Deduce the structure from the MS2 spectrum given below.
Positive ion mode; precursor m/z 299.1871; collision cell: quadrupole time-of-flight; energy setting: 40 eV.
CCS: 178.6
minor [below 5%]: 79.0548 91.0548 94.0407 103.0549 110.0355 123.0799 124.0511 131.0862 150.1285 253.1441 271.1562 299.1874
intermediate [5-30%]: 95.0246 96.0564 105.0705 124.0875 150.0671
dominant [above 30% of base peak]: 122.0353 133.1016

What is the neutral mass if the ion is [M+H]+? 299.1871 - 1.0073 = 298.1798 Da.
With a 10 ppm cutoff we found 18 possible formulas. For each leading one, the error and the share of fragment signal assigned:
C17H22N4O +1.6 ppm, 100%
C14H23FN4O2 -2.3 ppm, 99%
C15H27N2O2P -4.0 ppm, 39%
C10H19FN10 +6.7 ppm, 48%
C14H26N4OS -9.8 ppm, 99%
Highest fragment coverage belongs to C17H22N4O, which deviates by +1.6 ppm and has RDBE 9.
Breaking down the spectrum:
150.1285 C10H16N+, loss of C7H7N3O
150.0671 C7H8N3O+, loss of C10H15N
133.1016 C10H13+, loss of C7H10N4O
124.0875 C6H10N3+, loss of C11H13NO
124.0511 C5H6N3O+, loss of C12H17N
122.0353 C5H4N3O+, loss of C12H19N
105.0705 C8H9+, loss of C9H14N4O
96.0564 C4H6N3+, loss of C13H17NO
95.0246 C4H3N2O+, loss of C13H20N2
What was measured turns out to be CCc1ccc(CCNC(=O)c2cnn3c2NCCC3)cc1, i.e. C17H22N4O.
